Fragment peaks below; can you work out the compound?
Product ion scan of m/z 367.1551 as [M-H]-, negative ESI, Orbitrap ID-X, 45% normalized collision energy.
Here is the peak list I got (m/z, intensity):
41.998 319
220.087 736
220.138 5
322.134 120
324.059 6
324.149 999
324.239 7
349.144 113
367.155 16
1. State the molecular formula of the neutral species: C23H20N4O
2. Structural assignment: Cc1ccc(Nc2c(C(N)=O)cnc3cc(-c4ccncc4)ccc23)cc1C
3. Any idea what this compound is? cFMS Receptor Inhibitor II
